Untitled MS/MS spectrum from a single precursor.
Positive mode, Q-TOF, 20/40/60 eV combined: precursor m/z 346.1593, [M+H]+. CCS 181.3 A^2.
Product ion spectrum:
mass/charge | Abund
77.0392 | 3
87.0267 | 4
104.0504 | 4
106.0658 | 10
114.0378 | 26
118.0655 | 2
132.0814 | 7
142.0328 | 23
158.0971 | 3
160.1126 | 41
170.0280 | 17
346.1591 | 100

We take [M+H]+, so the intact neutral weighs 346.1593 - 1.0073 = 345.1520 Da.
Elemental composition C18H23N3O2S (+2.7 ppm, RDBE 9), picked from 59 formulas within 10 ppm.
Taking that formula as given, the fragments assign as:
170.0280 C7H8NO2S+, loss of C11H16N2
160.1126 C11H14N+, loss of C7H10N2O2S
142.0328 C6H8NOS+, loss of C12H16N2O
114.0378 C5H8NS+, loss of C13H16N2O2
106.0658 C7H8N+, loss of C11H16N2O2S
Bond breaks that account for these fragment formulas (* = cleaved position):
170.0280 *C(=O)Cn1c(C)c(C)sc1=O
160.1126 *C1CCN(c2ccccc2)CC1
142.0328 *Cn1c(C)c(C)sc1=O
The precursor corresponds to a C18H23N3O2S species with structure O=C(Cn1c(C)c(C)sc1=O)NC1CCN(c2ccccc2)CC1.
